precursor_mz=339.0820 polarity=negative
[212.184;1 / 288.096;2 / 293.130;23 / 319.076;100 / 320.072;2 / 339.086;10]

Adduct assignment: [M-H]-
Identify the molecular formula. C15H15ClF2N4O
In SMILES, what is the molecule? Cc1nc(C2CCCCN2C(=O)c2ccc(F)c(Cl)c2F)n[nH]1
Instrument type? Bruker timsTOF Pro 2
Which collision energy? 20 eV
CCS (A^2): 186.6
